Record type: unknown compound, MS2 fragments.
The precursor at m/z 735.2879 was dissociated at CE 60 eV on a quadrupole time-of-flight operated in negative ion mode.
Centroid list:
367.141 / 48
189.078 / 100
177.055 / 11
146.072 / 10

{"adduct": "[2M-H]-", "neutral_mass": "368.1485", "precursor_ion": "C38H39N8O8-", "fragments": "367.141 C19H19N4O4-, 189.078 C9H9N4O-, 177.055 C10H9O3-", "formula": "C19H20N4O4", "rdbe": "12", "groups": "carboxylic acid, amide, methoxy, benzene ring, pyrazole, pyrimidine", "smiles": "C(=O)(O)CC(NC(=O)c1cnc2cc(C)nn2c1C)c1cccc(OC)c1"}
